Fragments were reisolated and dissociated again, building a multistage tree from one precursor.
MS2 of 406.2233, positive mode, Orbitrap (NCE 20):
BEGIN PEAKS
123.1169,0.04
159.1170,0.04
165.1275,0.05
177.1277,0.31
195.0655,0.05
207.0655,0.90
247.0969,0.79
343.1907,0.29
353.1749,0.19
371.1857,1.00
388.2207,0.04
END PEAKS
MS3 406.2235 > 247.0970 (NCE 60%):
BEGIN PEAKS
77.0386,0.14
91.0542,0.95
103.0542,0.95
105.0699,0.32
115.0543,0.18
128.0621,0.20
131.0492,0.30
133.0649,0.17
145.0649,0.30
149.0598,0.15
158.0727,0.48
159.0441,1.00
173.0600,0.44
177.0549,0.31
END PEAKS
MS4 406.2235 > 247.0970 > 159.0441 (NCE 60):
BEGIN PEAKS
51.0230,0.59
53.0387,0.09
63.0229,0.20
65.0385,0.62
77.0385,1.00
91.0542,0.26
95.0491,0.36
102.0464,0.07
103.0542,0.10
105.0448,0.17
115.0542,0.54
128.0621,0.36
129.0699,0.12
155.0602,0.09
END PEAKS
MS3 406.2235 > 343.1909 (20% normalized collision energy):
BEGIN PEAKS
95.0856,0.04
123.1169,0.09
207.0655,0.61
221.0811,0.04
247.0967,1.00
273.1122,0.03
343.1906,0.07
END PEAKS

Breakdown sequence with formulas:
C22H32NO6+ -(C8H17NO2)-> C14H15O4+ -(C4H8O2)-> C10H7O2+
C22H32NO6+ -(CH5NO2)-> C21H27O4+
Question: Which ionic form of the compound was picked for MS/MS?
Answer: [M+NH4]+
Question: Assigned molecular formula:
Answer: C22H28O6
Question: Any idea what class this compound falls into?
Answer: Terpene lactones
Question: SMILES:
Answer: COc1c(C)c2c(c(O)c1CC=C(C)CCC=C(C)CCC(=O)O)C(=O)OC2
Question: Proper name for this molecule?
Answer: Mycophenolic acid IV
